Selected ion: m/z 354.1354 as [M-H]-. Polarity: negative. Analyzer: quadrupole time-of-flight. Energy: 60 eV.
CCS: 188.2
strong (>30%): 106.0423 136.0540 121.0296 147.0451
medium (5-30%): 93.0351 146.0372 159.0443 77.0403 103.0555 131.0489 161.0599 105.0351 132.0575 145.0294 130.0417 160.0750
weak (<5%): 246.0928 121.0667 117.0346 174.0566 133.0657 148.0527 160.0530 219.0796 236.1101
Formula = C20H21NO5
Smiles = COc1cc(CC2CN(C(=O)c3cccc(C(=O)O)c3)C2)cc(OC)c1
